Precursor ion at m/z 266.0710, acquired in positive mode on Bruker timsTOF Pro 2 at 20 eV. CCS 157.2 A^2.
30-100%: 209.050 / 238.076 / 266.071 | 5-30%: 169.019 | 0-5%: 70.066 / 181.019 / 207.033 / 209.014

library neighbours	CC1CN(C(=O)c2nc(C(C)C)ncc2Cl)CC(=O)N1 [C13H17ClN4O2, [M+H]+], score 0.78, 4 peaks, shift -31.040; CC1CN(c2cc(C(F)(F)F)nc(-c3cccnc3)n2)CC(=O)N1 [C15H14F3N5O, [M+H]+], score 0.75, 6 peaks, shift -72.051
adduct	[M+H]+
candidate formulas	C10H11N5O2S (+1.4 ppm), C7H15ClF3N3S (+3.7 ppm), C8H16N3O3PS (-4.8 ppm), C5H11F4N5OS (+6.3 ppm); 26 CHNOPSFCl formulas within 10 ppm
formula	C10H11N5O2S
fragments	238.076 C9H12N5OS+, 209.050 C8H9N4OS+, 169.019 C5H5N4OS+
groups	lactam, piperazine
smiles	CC1CN(c2nnc(-c3ccon3)s2)CC(=O)N1
name	6-methyl-4-[5-(1,2-oxazol-3-yl)-1,3,4-thiadiazol-2-yl]piperazin-2-one
